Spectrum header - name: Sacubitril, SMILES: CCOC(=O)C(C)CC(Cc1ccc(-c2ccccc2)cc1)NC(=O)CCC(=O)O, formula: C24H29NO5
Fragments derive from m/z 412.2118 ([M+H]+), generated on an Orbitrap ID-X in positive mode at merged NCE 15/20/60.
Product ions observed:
[412.212,5] [C24H30NO5+]|[366.170,6] [C22H24NO4+]|[348.159,10] [C22H22NO3+]|[320.165,2] [C21H22NO2+]|[295.169,2] [C20H23O2+]|[266.154,100] [C18H20NO+]|[249.127,5] [C18H17O+]|[231.117,2] [C18H15+]|[221.132,3] [C17H17+]|[193.101,55] [C15H13+]|[179.086,11] [C14H11+]|[178.078,39] [C14H10+]|[167.086,22] [C13H11+]|[165.070,20] [C13H9+]|[98.060,6] [C5H8NO+]|[69.070,5] [C5H9+]
